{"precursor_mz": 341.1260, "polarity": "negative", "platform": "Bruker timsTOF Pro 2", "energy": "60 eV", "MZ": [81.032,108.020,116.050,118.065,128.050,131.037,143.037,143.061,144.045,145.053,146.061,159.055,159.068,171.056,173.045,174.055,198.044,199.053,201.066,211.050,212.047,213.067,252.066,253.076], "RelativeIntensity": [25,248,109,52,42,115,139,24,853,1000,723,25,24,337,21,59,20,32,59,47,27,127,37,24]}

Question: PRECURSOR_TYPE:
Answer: [M-H]-
Question: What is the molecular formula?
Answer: C17H18N4O4
Question: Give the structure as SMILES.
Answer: CC(C)(C(=O)O)n1cc(NC(=O)c2ccc3c(c2)CCC(=O)N3)cn1
